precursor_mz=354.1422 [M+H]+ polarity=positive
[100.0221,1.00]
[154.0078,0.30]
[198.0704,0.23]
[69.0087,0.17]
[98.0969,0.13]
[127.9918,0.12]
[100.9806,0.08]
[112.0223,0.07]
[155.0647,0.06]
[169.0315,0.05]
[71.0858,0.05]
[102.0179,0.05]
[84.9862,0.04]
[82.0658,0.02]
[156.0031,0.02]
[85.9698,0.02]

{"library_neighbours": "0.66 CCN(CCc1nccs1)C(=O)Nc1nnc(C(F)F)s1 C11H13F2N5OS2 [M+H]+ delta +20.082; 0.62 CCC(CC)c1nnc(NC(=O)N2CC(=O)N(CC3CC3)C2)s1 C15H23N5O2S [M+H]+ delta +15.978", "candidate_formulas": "C15H23N5OS2 (+1.5 ppm), C12H24F4NO4P (-8.5 ppm), C12H24ClF4N3S (+9.5 ppm); 64 CHNOPSFCl formulas within 10 ppm", "formula": "C15H23N5OS2", "rdbe": "7", "groups": "urea, thiazole", "smiles": "CCC(CC)c1nnc(NC(=O)N(CC)CCc2nccs2)s1", "instrument": "Bruker timsTOF Pro 2", "collision_energy": "60 eV", "ccs": "185.5"}
